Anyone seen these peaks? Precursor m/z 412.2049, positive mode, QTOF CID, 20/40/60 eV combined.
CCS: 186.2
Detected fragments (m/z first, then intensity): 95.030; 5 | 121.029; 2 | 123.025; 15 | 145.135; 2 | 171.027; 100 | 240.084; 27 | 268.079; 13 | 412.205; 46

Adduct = [M+H]+
Formula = C20H27F2N3O4
Smiles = COCCN1CCN(C(=O)C2CCCN2C(=O)c2ccccc2OC(F)F)CC1
